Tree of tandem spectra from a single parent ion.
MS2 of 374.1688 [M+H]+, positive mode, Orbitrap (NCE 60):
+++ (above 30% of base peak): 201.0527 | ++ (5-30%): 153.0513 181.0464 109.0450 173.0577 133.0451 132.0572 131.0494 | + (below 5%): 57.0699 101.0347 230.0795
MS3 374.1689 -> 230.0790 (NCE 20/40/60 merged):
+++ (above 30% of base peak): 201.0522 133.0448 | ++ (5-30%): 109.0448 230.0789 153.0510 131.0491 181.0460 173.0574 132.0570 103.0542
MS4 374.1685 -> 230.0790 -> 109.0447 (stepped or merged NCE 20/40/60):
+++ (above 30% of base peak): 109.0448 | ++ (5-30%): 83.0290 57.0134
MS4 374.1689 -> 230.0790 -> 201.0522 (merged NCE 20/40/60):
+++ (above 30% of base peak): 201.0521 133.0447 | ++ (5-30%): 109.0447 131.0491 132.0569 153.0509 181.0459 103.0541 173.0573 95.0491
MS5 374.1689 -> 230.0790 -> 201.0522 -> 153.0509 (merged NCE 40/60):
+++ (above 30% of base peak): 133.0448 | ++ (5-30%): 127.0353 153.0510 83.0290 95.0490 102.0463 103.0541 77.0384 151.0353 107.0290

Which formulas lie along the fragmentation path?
C17H23F3N3O3+ -(C6H12N2O2)-> C11H11F3NO+ -(CH3N)-> C10H8F3O+ -(CHFO)-> C9H7F2+
FORMULA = C17H22F3N3O3
SMILES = CC(C)(C)NC(=O)NC(=O)CNC1Cc2ccccc2OC1C(F)(F)F
